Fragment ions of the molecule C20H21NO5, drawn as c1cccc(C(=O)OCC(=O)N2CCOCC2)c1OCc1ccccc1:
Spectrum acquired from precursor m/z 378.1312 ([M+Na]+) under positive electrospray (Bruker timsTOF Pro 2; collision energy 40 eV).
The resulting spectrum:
Intense (>30%): m/z 166.048 [C6H9NNaO3+] 287.077 [C13H14NNaO5+]
Moderate (5-30%): m/z 110.057 [C4H9NNaO+] 143.011 [C7H4NaO2+] 160.013 [C7H5NaO3+] 173.022 [C10H5O3+]
Faint (<5%): m/z 136.037 [C5H7NNaO2+] 138.052 [C5H9NNaO2+]
Collision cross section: 184.7
